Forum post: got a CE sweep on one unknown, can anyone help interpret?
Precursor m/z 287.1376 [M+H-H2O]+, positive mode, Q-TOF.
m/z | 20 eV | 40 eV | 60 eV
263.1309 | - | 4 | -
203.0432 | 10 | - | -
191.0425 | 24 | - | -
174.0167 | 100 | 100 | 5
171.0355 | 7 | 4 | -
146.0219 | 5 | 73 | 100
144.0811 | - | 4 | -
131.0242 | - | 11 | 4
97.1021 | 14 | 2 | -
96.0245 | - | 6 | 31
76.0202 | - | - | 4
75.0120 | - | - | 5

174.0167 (C7H3F3NO+) rules the low-energy spectrum, and 146.0219 (C6H3F3N+) rules the high-energy one.
Key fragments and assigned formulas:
191.0425 C7H6F3N2O+; 174.0167 C7H3F3NO+; 146.0219 C6H3F3N+; 131.0242 C7H3N2O+; 97.1021 C7H13+
MolecularFormula:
C14H19F3N2O2
Compound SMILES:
FC(F)(F)c1ncccc1C(=O)NCC(C)(CC)C(C)O
